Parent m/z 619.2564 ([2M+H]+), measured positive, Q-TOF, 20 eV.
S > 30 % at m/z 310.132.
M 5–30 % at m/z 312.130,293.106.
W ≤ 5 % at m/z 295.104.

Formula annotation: C15H20ClN3O2.
